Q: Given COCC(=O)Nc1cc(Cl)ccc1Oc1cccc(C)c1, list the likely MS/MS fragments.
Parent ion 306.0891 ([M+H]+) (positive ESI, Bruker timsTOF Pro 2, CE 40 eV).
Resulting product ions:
77.0389 6 C6H5+
79.0544 7 C6H7+
105.0699 100
126.9946 9 C6H4ClO+
138.0107 7 C7H5ClN+
139.0190 6
154.0062 28 C7H5ClNO+
196.0762 20 C13H10NO+
210.0917 58 C14H12NO+
228.0571 12 C14H11ClN+
230.0376 20 C13H9ClNO+
231.0422 10
246.0682 14 C14H13ClNO+
Collision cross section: 172.0
